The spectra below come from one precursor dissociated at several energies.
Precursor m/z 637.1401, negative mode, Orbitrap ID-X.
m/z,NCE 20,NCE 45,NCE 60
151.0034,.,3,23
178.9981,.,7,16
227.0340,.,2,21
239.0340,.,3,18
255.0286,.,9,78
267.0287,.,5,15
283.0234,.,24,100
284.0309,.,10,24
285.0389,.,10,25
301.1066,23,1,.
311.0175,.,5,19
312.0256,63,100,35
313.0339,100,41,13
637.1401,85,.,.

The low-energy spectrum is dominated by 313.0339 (C16H9O7-), the high-energy spectrum by 283.0234 (C15H7O6-).
Precursor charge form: [M-H]-
Peak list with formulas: 313.0339 C16H9O7-, 312.0256 C16H8O7-, 311.0175 C16H7O7-, 285.0389 C15H9O6-, 284.0309 C15H8O6-, 283.0234 C15H7O6-, 267.0287 C15H7O5-, 255.0286 C14H7O5-
Proposed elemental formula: C28H30O17
Class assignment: Flavonoids / Flavonoid glycosides
Structure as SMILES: O=c1c(OC2OC(CO)C(O)C(O)C2OC2OC(CO)C(O)C(O)C2O)c(-c2ccc(O)cc2)oc2cc3c(c(O)c12)OCO3
